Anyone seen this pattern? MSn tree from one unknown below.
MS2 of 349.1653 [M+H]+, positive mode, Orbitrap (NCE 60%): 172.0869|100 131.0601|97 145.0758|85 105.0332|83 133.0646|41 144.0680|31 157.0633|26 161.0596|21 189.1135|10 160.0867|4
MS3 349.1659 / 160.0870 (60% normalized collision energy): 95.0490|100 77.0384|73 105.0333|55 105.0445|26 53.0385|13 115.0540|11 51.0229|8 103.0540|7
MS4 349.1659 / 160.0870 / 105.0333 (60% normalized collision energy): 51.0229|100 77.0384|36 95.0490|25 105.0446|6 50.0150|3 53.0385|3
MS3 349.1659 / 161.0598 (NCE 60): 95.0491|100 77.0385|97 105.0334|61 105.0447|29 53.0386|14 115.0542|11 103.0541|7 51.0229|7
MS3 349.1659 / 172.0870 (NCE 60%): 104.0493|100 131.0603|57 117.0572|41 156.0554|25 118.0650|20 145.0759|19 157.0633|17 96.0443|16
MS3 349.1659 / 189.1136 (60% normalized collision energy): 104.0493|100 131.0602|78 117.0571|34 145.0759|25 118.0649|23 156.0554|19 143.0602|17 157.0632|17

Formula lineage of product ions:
C20H21N4O2+, minus C11H11NO2 gives C9H10N3+
C20H21N4O2+, minus C10H12N4 gives C10H9O2+
C20H21N4O2+, minus C10H11NO2 gives C10H10N3+
C20H21N4O2+, minus C10H8O2 gives C10H13N4+
1. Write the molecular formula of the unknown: C20H20N4O2
2. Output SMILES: Cn1cc(-c2ncccc2CNC(=O)CCC(=O)c2ccccc2)cn1
